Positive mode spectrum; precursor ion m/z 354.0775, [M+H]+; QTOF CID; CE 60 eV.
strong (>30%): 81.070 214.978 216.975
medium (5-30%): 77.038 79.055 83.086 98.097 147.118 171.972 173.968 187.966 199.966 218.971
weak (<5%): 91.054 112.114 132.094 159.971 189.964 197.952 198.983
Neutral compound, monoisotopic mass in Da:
353.0698
What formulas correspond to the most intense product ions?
214.978 C8H5Cl2N2O+, 197.952 C8H2Cl2NO+, 112.114 C7H14N+, 98.097 C6H12N+, 83.086 C6H11+, 81.070 C6H9+, 79.055 C6H7+, 77.038 C6H5+
Which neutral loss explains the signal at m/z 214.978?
C8H13NO
What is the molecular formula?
C16H17Cl2N3O2
What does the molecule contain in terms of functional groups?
amide; benzene ring; pyrimidine; aryl chloride
Putative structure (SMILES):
O=C(Cn1cnc2c(Cl)cc(Cl)cc2c1=O)NC1CCCCC1
Identified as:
N-cyclohexyl-2-(6,8-dichloro-4-oxo-3,4-dihydroquinazolin-3-yl)acetamide
